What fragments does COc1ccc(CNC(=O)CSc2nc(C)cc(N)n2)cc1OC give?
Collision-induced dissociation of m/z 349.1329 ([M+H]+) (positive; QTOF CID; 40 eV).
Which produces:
91.0545	3
95.0604	8
107.0495	8
108.0572	4
135.0447	3
136.0517	2
151.0760	100
154.0440	32
182.0392	14
